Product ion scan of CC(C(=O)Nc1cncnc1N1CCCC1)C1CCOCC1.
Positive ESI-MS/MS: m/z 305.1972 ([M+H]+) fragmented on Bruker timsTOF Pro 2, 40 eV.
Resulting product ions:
strong (>30%): 165.114 [C8H13N4+] 305.198 [C16H25N4O2+]
medium (5-30%): 83.050 [C5H7O+] 123.067 [C5H7N4+] 136.075 [C8H10NO+] 166.112 191.094 [C9H11N4O+]
weak (<5%): 95.086 [C7H11+] 96.056 [C4H6N3+] 109.064 [C7H9O+] 135.067 [C6H7N4+] 152.082 [C7H10N3O+] 163.062 [C7H7N4O+] 163.098 [C8H11N4+] 164.106 219.124 [C11H15N4O+]
CCS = 177.8
